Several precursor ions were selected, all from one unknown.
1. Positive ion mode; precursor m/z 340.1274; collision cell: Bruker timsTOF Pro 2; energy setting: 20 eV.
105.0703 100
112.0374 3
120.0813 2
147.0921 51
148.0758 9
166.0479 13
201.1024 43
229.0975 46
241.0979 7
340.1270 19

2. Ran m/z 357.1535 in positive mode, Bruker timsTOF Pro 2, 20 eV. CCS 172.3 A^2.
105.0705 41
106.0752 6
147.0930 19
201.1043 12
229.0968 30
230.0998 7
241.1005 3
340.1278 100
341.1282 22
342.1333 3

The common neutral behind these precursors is 339.1201 from 340.1274 as [M+H]+, 339.1197 from 357.1535 as [M+NH4]+.
1. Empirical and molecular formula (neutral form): C16H16F3N3O2
2. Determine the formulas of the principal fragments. from the [M+NH4]+ precursor, 340.1278 C16H17F3N3O2+; 229.0968 C13H13N2O2+
3. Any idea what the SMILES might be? Cc1ccc(Cc2noc(C3CC(=O)N(CC(F)(F)F)C3)n2)cc1
